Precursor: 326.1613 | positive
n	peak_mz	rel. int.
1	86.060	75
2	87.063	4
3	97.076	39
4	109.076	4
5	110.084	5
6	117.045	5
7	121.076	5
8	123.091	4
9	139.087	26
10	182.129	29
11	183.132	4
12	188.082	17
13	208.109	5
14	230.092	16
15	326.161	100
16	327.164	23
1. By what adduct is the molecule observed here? [M+H]+
2. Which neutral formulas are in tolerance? C17H19N5O2 (+0.5 ppm), C14H23ClF3N3 (+2.3 ppm), C16H24ClN3O2 (-5.2 ppm), C10H24FN7S2 (+6.6 ppm); 29 CHNOPSFCl formulas within 10 ppm
3. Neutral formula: C17H19N5O2
4. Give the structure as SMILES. Cc1n[nH]c(C)c1C1COCCN1C(=O)Nc1ccc(C#N)cc1
5. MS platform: Bruker timsTOF Pro 2
6. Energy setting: stepped 20/40/60 eV
7. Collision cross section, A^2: 189.0
